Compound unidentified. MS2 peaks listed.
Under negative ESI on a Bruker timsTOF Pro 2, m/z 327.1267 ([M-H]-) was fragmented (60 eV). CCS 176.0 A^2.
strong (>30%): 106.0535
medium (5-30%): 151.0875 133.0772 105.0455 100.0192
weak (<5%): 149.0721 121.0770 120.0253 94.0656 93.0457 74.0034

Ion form [M-H]-; neutral M computed as 327.1267 + 1.0073 = 328.1340.
Taking C17H17FN4O2 from the 51 candidates at 10 ppm (+1.3 ppm error, RDBE 11).
Fragment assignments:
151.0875 C8H11N2O-, loss of C9H5FN2O
133.0772 C8H9N2-, loss of C9H7FN2O2
120.0253 C7H3FN-, loss of C10H13N3O2
106.0535 C6H6N2-, loss of C11H10FN2O2
105.0455 C6H5N2-, loss of C11H11FN2O2
100.0192 C7H2N-, loss of C10H14FN3O2
74.0034 C5N-, loss of C12H16FN3O2
Fragment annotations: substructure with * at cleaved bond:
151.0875 *C1CCCOC1c1cn[nH]c1
120.0253 *c1ccc(F)c(C#N)c1
100.0192 *c1ccc(*)c(C#N)c1
So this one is 3-cyano-4-fluoro-N-{[(2R,3S)-2-(1H-pyrazol-4-yl)oxan-3-yl]methyl}benzamide, C17H17FN4O2, with SMILES N#Cc1cc(C(=O)NCC2CCCOC2c2cn[nH]c2)ccc1F.
